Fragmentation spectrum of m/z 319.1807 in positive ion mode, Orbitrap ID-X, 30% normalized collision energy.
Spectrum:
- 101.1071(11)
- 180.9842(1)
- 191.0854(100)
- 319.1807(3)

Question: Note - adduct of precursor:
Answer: [M+H]+
Question: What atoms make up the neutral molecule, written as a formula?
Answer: C21H22N2O
Question: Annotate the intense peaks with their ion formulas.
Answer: 191.0854 C15H11+; 101.1071 C5H13N2+
Question: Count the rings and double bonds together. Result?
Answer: 12
Question: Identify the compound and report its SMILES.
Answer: c1ccc2c(c1)C(C(=O)N1CCN(C)CC1)c1ccccc1C=C2
Question: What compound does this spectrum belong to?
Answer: 1-(5H-dibenzo[a,d]cyclohepten-5-ylcarbonyl)-4-methylpiperazine
